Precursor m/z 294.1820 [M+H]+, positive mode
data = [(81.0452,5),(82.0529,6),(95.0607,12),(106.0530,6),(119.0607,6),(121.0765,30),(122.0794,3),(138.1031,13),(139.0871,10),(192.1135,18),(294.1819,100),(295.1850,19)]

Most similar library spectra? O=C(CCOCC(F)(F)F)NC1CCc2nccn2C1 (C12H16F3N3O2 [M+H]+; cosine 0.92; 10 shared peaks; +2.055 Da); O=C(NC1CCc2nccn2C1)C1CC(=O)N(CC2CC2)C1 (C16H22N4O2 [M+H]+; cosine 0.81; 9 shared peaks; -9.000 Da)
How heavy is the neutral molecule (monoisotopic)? 293.1739
Formula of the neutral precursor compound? C15H23N3O3
Candidate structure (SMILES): O=C(CCOCC1CCCO1)NC1CCc2nccn2C1
Which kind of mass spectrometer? Bruker timsTOF Pro 2
CE: stepped 20/40/60 eV
CCS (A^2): 161.7
